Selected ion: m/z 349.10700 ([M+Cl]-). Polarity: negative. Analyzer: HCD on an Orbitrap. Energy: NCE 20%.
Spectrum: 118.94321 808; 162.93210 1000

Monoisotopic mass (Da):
314.1379
Elemental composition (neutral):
C16H18N4O3
